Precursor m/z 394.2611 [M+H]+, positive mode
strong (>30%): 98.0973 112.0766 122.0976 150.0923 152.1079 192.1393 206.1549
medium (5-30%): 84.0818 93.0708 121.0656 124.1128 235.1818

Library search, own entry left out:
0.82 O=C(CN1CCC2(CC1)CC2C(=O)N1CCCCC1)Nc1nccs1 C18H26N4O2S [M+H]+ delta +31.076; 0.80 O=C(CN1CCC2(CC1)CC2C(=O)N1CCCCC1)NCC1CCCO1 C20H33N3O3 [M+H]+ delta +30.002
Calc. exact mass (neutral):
393.2529
Formula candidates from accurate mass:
C20H32FN5O2 (-0.5 ppm), C23H31N5O (+2.4 ppm), C18H31F4N5 (+5.8 ppm), C15H30F3N9 (-9.7 ppm); 26 CHNOPSFCl formulas within 10 ppm
Assigned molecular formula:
C23H31N5O
Major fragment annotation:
206.1549 C13H20NO+; 152.1079 C9H14NO+; 150.0923 C9H12NO+; 122.0976 C8H12N+; 112.0766 C6H10NO+
Signature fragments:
84.0818 = tetrahydropyridinium (piperidine type)
List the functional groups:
amide, tertiary amine, benzene ring, piperidine
Canonical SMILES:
Cn1c(CN2CCC3(CC2)CC3C(=O)N2CCCCC2)nnc1-c1ccccc1
Exam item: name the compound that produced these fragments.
6-[(4-methyl-5-phenyl-4H-1,2,4-triazol-3-yl)methyl]-1-(piperidine-1-carbonyl)-6-azaspiro[2.5]octane
MS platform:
Bruker timsTOF Pro 2
Collision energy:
60 eV
Collision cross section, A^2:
202.6
